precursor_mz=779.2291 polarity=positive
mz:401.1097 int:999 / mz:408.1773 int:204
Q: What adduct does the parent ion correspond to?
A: [2M+Na]+
Q: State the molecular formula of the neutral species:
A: C19H17F3N2O3
Q: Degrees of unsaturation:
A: 11
Q: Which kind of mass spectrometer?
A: Bruker timsTOF Pro 2
Q: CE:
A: 20/40/60 eV combined
Q: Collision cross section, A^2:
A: 273.2
